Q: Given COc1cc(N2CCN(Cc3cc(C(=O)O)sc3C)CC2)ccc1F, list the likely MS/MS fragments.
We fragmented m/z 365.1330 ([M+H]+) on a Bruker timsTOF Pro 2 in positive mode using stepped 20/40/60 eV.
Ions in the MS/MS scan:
strong (>30%): 155.0166 [C7H7O2S+]
medium (5-30%): 127.0216 [C6H7OS+] 168.0823 [C9H11FNO+] 209.1088 [C11H14FN2O+] 210.1163 365.1337 [C18H22FN2O3S+]
weak (<5%): 77.0391 [C6H5+] 109.0110 [C6H5S+] 111.0266 [C6H7S+] 137.0058 [C7H5OS+] 153.0586 211.1238 [C11H16FN2O+]
CCS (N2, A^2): 194.2
